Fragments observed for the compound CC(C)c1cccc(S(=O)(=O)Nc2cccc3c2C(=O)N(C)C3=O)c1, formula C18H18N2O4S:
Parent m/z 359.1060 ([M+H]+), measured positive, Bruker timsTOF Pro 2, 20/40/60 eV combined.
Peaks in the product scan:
- > 30 %: 91.0546 [C7H7+] 119.0860 [C9H11+] 183.0479 [C9H11O2S+]
- 5–30 %: 77.0388 [C6H5+] 103.0547 [C8H7+] 104.0622 [C8H8+] 117.0702 [C9H9+] 147.0921 176.0586 [C9H8N2O2+]
- ≤ 5 %: 79.0541 [C6H7+] 93.0700 105.0576 [C7H7N+] 115.0545 132.0686 [C8H8N2+] 185.0450 341.0956 [C18H17N2O3S+] 359.1047 [C18H19N2O4S+]
